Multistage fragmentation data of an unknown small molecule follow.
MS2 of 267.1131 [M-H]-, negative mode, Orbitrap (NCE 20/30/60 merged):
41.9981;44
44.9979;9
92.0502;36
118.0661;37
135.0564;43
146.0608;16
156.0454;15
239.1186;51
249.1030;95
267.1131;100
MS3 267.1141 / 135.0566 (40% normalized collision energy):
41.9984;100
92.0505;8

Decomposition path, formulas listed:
C16H15N2O2-, minus C9H8O gives C7H7N2O-
FORMULA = C16H16N2O2
SMILES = Cc1ccc(C(=O)NC2c3ccccc3CC2O)cn1
